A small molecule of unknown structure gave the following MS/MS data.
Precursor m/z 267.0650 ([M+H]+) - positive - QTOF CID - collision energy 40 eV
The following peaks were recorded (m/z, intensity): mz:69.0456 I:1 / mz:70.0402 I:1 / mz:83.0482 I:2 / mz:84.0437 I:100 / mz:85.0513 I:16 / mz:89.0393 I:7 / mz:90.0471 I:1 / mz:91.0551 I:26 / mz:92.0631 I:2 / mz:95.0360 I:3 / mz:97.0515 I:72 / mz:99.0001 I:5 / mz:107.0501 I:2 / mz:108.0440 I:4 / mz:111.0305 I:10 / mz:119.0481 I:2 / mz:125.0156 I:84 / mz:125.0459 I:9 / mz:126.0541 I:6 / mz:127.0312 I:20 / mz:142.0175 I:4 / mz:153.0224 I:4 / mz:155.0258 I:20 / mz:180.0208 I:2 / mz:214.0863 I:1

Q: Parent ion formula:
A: C11H12ClN4O2+
Q: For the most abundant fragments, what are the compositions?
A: 125.0156 C7H6Cl+, 97.0515 C3H5N4+, 91.0551 C7H7+
Q: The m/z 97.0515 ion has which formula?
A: C3H5N4+
Q: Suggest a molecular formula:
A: C11H11ClN4O2
Q: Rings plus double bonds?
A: 8
Q: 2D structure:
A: Cc1cc(OCC(=O)Nc2nnc[nH]2)ccc1Cl
Q: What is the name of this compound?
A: 2-(4-chloro-3-methylphenoxy)-N-(4H-1,2,4-triazol-3-yl)acetamide
